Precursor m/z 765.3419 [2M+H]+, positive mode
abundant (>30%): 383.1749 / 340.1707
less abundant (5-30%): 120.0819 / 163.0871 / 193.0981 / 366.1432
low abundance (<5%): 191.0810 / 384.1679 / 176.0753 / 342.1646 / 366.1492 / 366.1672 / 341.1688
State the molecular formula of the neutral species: C17H26N4O4S. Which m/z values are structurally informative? 120.0819 = phenylalanine immonium. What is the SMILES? CCS(=O)(=O)N1CCC(NC(=O)C(Cc2ccccc2)NC(N)=O)CC1. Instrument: Bruker timsTOF Pro 2. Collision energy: stepped 20/40/60 eV. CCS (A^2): 261.2.
